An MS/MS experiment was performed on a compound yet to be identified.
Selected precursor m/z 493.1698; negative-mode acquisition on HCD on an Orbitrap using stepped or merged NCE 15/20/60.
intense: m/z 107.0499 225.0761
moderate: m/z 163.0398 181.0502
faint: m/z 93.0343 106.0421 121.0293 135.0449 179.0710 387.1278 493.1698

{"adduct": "[M-H]-", "neutral_mass": "494.1788", "precursor_ion": "C24H29O11-", "fragments": "225.0761 C11H13O5-; 181.0502 C9H9O4-; 163.0398 C9H7O3-; 135.0449 C8H7O2-; 107.0499 C7H7O-", "formula": "C24H30O11", "rdbe": "10", "class": "Carbohydrates and carbohydrate conjugates", "groups": "ester; phenol; alcohol; glycoside; benzene ring", "smiles": "c1cc(OC2OC(CO)C(O)C(O)C2O)ccc1COC(=O)C(O)(Cc1ccc(O)cc1)C(C)O"}
